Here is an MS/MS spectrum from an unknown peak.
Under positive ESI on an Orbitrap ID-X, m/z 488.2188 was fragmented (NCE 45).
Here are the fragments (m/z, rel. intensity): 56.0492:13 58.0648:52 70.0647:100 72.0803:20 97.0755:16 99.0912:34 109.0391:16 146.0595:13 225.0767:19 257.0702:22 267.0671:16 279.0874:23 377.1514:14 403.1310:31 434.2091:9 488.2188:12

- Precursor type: [M+H]+
- Neutral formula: C26H26FN7O2
- Resolved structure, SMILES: C=CC(=O)Nc1cccc(Oc2nc(Nc3ccc(N4CCN(C)CC4)c(F)c3)nc3[nH]ccc23)c1
- Best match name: Avitinib
